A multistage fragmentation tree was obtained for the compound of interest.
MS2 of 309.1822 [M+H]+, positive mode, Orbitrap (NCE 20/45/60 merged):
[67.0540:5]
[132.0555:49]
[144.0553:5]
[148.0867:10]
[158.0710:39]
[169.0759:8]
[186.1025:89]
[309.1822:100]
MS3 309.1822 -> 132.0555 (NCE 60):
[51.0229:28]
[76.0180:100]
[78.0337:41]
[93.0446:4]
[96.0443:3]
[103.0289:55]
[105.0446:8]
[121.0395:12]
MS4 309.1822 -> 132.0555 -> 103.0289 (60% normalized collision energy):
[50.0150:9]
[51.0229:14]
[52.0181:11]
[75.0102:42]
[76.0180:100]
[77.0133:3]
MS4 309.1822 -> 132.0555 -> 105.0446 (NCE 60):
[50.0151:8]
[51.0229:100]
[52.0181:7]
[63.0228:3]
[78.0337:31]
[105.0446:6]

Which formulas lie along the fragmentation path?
C17H21N6+ -(C10H15N3)-> C7H6N3+ -(CH3N)-> C6H3N2+
C17H21N6+ -(C10H15N3)-> C7H6N3+ -(CHN)-> C6H5N2+
FORMULA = C17H20N6
SMILES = n1cc(C)cnc1N(C)C1CCCN(c2ncccc2C#N)C1
NAME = 2-{3-[methyl(5-methylpyrimidin-2-yl)amino]piperidin-1-yl}pyridine-3-carbonitrile
